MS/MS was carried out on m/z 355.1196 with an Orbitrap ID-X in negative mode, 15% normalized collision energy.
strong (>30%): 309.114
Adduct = [M+HCOO]-
Formula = C12H18N6O2S
Fragments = 309.114 C12H17N6O2S-
Smiles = O=S(C)(=O)N1CCC(CNc2ncnc3[nH]ncc23)CC1
